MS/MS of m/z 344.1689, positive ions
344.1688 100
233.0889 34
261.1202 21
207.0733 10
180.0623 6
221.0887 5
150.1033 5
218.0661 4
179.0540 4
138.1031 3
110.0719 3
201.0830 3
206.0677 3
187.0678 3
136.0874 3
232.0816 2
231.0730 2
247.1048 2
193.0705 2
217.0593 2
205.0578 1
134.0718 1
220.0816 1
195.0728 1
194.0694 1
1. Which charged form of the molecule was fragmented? [M+H]+
2. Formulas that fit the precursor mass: C13H25N7S2 (+1.0 ppm), C18H19F2N5 (+2.2 ppm), C14H27F2NO4S (-3.7 ppm), C15H23F2N5S (-7.6 ppm); 44 CHNOPSFCl formulas within 10 ppm
3. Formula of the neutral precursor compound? C18H19F2N5
4. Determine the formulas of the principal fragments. 261.1202 C15H15F2N2+, 233.0889 C13H11F2N2+, 207.0733 C11H9F2N2+
5. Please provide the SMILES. Cc1cc(N2CCCC(c3nncn3C)C2)c2ccc(F)c(F)c2n1
6. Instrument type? Bruker timsTOF Pro 2
7. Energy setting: 20/40/60 eV combined
8. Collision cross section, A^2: 174.7
